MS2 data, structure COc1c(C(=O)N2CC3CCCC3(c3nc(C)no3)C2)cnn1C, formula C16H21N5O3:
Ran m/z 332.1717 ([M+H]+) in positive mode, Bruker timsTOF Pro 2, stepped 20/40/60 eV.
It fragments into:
strong (>30%): 139.0510
medium (5-30%): 123.0198 124.0274 332.1720
weak (<5%): 220.1086
